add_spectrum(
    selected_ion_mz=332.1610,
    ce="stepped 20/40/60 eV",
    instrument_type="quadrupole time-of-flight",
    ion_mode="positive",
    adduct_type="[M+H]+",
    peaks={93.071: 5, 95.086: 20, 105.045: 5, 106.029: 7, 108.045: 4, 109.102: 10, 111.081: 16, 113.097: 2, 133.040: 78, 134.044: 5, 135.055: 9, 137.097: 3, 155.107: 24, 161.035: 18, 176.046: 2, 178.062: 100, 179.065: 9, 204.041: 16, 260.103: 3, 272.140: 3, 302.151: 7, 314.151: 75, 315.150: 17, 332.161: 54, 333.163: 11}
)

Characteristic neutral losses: H2O (water) to 314.151. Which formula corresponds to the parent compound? C17H21N3O4. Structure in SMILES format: CCC1CC(CC(=O)Nc2ccc3oc(C(N)=O)nc3c2)CCO1. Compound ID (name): 5-[2-(2-ethyloxan-4-yl)acetamido]-1,3-benzoxazole-2-carboxamide.
